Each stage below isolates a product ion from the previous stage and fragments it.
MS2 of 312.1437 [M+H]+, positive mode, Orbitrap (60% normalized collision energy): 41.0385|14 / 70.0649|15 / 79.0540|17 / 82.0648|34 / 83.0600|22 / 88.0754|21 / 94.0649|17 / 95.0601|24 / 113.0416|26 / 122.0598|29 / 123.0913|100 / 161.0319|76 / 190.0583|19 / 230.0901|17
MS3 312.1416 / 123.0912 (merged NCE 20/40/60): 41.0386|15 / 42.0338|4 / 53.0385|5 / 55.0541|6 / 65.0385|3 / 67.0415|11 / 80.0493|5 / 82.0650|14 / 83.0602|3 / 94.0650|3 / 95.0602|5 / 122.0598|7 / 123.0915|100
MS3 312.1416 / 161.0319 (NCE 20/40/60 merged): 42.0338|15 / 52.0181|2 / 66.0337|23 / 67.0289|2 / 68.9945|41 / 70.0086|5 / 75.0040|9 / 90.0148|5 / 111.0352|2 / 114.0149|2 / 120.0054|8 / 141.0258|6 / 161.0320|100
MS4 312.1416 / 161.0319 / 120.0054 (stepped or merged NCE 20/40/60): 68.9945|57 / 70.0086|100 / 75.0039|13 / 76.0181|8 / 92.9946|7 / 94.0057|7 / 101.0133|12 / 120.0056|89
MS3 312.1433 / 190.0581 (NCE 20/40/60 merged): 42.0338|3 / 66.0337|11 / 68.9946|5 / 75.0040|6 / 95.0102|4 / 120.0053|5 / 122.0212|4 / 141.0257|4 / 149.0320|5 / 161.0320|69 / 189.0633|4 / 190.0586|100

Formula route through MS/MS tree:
C14H17F3N5+, minus C7H6F3N3 gives C7H11N2+
C14H17F3N5+, minus C8H13N3 gives C6H4F3N2+, minus C2H3N gives C4HF3N+
C14H17F3N5+, minus C7H10N2 gives C7H7F3N3+
Q: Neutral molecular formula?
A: C14H16F3N5
Q: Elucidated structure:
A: Cc1nc(N2CC(Cn3ccnc3C)C2)cc(C(F)(F)F)n1
